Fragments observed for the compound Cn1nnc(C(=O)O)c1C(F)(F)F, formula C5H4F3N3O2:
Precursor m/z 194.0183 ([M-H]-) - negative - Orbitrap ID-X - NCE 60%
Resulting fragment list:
         mass abundance (%)           ion
       75.005           100
       54.999            60
       68.996            45          CF3-
      106.999            30
       92.996            15
